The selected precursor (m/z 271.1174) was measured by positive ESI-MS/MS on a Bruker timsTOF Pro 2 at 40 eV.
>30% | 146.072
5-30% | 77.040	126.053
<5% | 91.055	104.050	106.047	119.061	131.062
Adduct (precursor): [M+H]+. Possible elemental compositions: C12H13F3N4 (+3.3 ppm), C10H10N10 (+4.2 ppm), C9H20ClFN4S (+7.4 ppm), C11H17F3O4 (+8.3 ppm); 24 CHNOPSFCl formulas within 10 ppm. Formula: C12H13F3N4. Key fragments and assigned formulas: 146.072 C8H8N3+, 126.053 C4H7F3N+, 77.040 C6H5+. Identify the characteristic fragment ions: 77.040 = phenyl. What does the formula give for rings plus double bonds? 7. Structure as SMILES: FC(F)(F)CCNCc1nncn1-c1ccccc1. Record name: [(4-phenyl-4H-1,2,4-triazol-3-yl)methyl](3,3,3-trifluoropropyl)amine.
